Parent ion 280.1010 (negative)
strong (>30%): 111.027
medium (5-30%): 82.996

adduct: [M-H]-
neutral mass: 281.1086
formula: C14H19NO3S
groups: carboxylic acid, amide, thiophene
name: 3-[N-cyclopropyl-1-(3-ethylthiophen-2-yl)formamido]-2-methylpropanoic acid
smiles: CCc1ccsc1C(=O)N(CC(C)C(=O)O)C1CC1
instrument: Bruker timsTOF Pro 2
collision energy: 40 eV
ccs: 175.6
